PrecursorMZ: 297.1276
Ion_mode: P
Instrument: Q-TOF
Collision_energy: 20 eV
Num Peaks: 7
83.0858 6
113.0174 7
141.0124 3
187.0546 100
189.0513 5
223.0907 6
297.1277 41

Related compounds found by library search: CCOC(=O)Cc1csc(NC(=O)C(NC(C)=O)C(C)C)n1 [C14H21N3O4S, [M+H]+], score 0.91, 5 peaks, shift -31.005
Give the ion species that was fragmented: [M+H]+
Which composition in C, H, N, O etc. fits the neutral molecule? C14H20N2O3S
Formula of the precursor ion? C14H21N2O3S+
Annotate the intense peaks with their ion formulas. 223.0907 C11H15N2OS+; 187.0546 C7H11N2O2S+; 141.0124 C5H5N2OS+; 113.0174 C4H5N2S+; 83.0858 C6H11+
Canonical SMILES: CCOC(=O)Cc1csc(NC(=O)C2CCCCC2)n1
